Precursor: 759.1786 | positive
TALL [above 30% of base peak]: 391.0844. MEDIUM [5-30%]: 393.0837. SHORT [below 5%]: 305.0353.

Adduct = [2M+Na]+
Formula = C18H16N4O3S
Instrument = Bruker timsTOF Pro 2
Collision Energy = 20/40/60 eV combined
Ccs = 245.8
